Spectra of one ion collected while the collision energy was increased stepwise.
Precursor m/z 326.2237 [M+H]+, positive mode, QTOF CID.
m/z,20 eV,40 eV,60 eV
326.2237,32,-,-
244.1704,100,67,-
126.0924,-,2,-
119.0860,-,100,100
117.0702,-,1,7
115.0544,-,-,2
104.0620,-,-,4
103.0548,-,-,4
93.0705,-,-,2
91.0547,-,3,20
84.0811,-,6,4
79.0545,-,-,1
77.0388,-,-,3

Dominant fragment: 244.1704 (C16H22NO+) at low energy, 119.0860 (C9H11+) at high energy.
fragments: 244.1704 C16H22NO+, 119.0860 C9H11+, 91.0547 C7H7+
formula: C20H27N3O
smiles: Cc1ccc(CCC(=O)N2CCCC2Cn2ccnc2C)c(C)c1
name: 3-(2,4-dimethylphenyl)-1-{2-[(2-methyl-1H-imidazol-1-yl)methyl]pyrrolidin-1-yl}propan-1-one
